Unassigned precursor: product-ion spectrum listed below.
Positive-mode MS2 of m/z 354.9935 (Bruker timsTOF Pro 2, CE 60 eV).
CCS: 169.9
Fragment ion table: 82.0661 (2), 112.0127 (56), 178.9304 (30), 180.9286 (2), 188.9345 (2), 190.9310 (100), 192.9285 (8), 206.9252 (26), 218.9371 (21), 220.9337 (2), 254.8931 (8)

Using [M+H]+, the arithmetic 354.9935 - 1.0073 gives 353.9862 Da for M.
Allowing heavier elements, C11H13BrF2N2O2S fits at +3.7 ppm (RDBE 5).
Taking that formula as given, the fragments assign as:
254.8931 C6H2BrF2O2S+, loss of C5H12N2
190.9310 C6H2BrF2+, loss of C5H12N2O2S
112.0127 C6H2F2+, loss of C5H12BrN2O2S
Substructures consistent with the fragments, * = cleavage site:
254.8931 *S(=O)(=O)c1cc(Br)c(F)cc1F
190.9310 *c1cc(Br)c(F)cc1F
112.0127 *c1cc(*)c(F)cc1F
What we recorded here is 1-(5-bromo-2,4-difluorobenzenesulfonyl)piperidin-4-amine, with formula C11H13BrF2N2O2S and SMILES NC1CCN(S(=O)(=O)c2cc(Br)c(F)cc2F)CC1.
